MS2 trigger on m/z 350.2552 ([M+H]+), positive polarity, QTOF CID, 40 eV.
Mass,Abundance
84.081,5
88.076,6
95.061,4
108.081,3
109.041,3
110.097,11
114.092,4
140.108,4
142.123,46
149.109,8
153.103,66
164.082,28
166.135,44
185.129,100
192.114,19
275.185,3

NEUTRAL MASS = 349.2478
PRECURSOR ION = C18H32N5O2+
FRAGMENTS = 192.114 C10H14N3O+; 185.129 C9H17N2O2+; 166.135 C9H16N3+; 164.082 C8H10N3O+; 153.103 C8H13N2O+; 149.109 C9H13N2+; 142.123 C8H16NO+; 110.097 C7H12N+
FORMULA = C18H31N5O2
RDBE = 6
SMILES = COCCN1CCC(NC(=O)N2CCC(c3cncn3C)CC2)CC1
NAME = N-[1-(2-methoxyethyl)piperidin-4-yl]-4-(1-methyl-1H-imidazol-5-yl)piperidine-1-carboxamide
